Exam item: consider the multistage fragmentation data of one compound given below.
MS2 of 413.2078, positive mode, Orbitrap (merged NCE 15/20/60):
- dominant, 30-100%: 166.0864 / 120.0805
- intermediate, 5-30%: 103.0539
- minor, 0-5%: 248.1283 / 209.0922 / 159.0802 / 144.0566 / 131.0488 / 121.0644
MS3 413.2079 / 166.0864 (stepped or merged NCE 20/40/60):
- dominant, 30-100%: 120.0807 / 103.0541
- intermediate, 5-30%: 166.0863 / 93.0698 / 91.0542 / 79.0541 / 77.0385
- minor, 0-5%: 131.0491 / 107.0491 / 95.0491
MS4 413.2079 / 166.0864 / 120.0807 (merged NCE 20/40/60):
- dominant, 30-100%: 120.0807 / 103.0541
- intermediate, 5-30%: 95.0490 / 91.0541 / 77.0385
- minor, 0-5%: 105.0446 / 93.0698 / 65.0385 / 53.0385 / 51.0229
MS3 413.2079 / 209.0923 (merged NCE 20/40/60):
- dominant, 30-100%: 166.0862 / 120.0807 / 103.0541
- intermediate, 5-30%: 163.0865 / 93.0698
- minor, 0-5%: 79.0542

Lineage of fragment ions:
C23H29N2O5+, minus C14H17NO3 gives C9H12NO2+, minus CH2O2 gives C8H10N+
C23H29N2O5+, minus C13H16O2 gives C10H13N2O3+
{"adduct": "[M+H]+", "formula": "C23H28N2O5", "smiles": "c1cc(OC)ccc1C1(CNC(=O)NC(Cc2ccccc2)C(=O)O)CCOCC1"}
